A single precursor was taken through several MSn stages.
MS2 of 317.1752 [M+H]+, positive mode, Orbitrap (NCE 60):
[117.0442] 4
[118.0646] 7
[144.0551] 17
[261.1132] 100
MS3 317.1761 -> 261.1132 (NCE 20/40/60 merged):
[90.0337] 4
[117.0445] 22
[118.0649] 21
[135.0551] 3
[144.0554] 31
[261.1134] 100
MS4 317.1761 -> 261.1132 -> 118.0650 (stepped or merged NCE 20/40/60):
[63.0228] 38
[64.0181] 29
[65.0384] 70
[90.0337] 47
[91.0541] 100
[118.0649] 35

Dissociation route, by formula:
C20H21N4+ -(C4H8)-> C16H13N4+
formula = C20H20N4
smiles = CCCCn1c(-c2cccc(C)c2)nc2nc3ccccc3nc21
